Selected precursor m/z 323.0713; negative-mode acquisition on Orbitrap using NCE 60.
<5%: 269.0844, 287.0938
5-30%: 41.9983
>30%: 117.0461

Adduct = [M+Cl]-
Formula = C17H12N4O
Diagnostic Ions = 41.9983 = cyanate
Smiles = O=C(Nc1cnc2ccccc2c1)c1ccc2nccn2c1
Name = N-(quinolin-3-yl)imidazo[1,2-a]pyridine-6-carboxamide
